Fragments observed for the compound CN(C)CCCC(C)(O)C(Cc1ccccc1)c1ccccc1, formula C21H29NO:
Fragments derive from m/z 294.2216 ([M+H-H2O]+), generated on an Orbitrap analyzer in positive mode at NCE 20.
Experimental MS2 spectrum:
high, 30-100%: 294.2215
mid, 5-30%: 131.0849 / 105.0693 / 181.1008 / 91.0537 / 167.0852
low, 0-5%: 58.0648 / 171.1164 / 207.1165 / 129.0692 / 69.0694
